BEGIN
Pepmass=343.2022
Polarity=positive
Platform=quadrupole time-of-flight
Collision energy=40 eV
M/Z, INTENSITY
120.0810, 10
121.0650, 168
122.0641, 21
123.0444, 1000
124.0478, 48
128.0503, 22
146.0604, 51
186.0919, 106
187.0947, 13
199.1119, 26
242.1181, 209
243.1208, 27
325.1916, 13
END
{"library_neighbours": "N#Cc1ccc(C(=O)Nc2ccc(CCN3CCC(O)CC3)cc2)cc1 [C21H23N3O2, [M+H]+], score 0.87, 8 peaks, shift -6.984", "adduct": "[M+H]+", "candidate_formulas": "C11H28FN6O3P (+1.4 ppm), C17H27FN2O4 (-1.6 ppm), C20H26N2O3 (+1.7 ppm), C18H31O4P (-3.1 ppm), C19H31ClO3 (-3.6 ppm); 38 CHNOPSFCl formulas within 10 ppm", "formula": "C20H26N2O3", "smiles": "CCc1ccc(C(=O)Nc2ccc(CCN3CCC(O)CC3)cc2)o1", "name": "5-ethyl-N-{4-[2-(4-hydroxypiperidin-1-yl)ethyl]phenyl}furan-2-carboxamide"}
